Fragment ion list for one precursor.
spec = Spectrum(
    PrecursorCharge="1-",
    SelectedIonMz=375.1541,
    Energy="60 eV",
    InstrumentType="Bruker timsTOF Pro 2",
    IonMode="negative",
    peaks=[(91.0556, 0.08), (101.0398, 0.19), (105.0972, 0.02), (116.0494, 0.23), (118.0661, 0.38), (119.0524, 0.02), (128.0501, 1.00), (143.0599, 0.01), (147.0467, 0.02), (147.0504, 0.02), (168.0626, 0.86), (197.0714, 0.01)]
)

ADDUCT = [M+HCOO]-
FRAGMENTS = 168.0626 C9H8F2N-; 128.0501 C9H6N-; 118.0661 C8H8N-; 116.0494 C8H6N-; 101.0398 C8H5-
FORMULA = C16H21F3N2O2
GROUPS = alcohol, urea, benzene ring, trifluoromethyl
SMILES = C(F)(F)(F)C(Cc1ccccc1)NC(=O)NC1CC(O)C1(C)C
